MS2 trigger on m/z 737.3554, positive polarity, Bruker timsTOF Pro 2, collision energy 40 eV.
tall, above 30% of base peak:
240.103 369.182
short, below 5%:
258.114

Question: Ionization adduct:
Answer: [2M+H]+
Question: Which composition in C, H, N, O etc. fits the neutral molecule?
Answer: C21H24N2O4
Question: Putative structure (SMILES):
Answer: c1ccc(COc2c(C)cc(C(=O)N3CCCC(C(=O)O)C3)cc2C)cn1
